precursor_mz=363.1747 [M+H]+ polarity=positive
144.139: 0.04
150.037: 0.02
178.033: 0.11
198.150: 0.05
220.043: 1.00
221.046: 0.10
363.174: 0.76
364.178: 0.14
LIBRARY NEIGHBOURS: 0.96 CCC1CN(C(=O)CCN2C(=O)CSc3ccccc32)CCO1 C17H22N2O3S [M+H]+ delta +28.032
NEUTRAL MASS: 362.1664
CANDIDATE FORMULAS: C19H26N2O3S (+2.8 ppm), C16H27F5OS (-7.9 ppm), C19H23FN2O4 (+8.9 ppm); 71 CHNOPSFCl formulas within 10 ppm
FORMULA: C19H26N2O3S
GROUPS: amide, lactam, alcohol, thioether, benzene ring, piperidine
SMILES: CCC1(CO)CCN(C(=O)CCN2C(=O)CSc3ccccc32)CC1
NAME: 4-{3-[4-ethyl-4-(hydroxymethyl)piperidin-1-yl]-3-oxopropyl}-3,4-dihydro-2H-1,4-benzothiazin-3-one
INSTRUMENT: Bruker timsTOF Pro 2
COLLISION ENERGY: 20 eV
CCS: 188.3
